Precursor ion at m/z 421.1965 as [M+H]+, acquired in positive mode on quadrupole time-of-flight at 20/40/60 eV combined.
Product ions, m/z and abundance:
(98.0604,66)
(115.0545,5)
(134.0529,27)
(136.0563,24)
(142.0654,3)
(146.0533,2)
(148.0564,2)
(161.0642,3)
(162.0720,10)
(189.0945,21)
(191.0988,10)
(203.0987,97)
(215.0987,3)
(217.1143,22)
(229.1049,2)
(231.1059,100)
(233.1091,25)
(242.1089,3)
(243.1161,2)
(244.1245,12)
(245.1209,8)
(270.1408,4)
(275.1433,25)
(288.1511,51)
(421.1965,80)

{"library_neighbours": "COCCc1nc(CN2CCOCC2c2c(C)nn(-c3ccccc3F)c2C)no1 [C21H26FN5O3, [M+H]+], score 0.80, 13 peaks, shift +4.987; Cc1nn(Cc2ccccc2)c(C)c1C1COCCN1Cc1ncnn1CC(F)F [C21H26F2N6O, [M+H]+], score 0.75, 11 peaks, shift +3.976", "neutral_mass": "420.1885", "formula": "C20H23F3N6O", "smiles": "Cc1nn(-c2ccccc2F)c(C)c1C1COCCN1Cc1ncnn1CC(F)F"}
